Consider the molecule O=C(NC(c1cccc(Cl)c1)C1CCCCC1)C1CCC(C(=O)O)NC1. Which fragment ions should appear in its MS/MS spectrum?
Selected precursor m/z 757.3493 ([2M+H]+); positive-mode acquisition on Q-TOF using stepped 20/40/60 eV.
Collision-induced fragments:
379.179; 100.0 [C20H28ClN2O3+]
207.094; 4.8 [C13H16Cl+]
173.092; 20.1 [C7H13N2O3+]
156.065; 5.2 [C7H10NO3+]
155.080; 2.5 [C7H11N2O2+]
139.032; 6.1 [C8H8Cl+]
128.069; 4.9 [C6H10NO2+]
125.016; 9.5 [C7H6Cl+]
95.086; 3.4 [C7H11+]
